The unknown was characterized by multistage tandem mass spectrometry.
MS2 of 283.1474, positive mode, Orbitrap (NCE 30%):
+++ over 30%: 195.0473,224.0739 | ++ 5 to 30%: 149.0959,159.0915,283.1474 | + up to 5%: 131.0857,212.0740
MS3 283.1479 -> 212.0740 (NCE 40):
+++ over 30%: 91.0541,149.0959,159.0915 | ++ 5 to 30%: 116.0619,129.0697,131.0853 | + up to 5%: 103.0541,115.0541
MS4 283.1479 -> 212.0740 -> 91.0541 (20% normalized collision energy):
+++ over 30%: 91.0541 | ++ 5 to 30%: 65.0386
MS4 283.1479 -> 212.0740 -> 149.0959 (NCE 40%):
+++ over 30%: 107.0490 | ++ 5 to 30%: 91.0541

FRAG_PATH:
C14H23N2O2S+ -(C4H9N)-> C10H14NO2S+ -(C3H7NO2S)-> C7H7+
Q: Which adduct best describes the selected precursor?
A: [M+H]+
Q: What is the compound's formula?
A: C14H22N2O2S
Q: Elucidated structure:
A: CC(N)CCNS(=O)(=O)c1ccc2c(c1)CCCC2
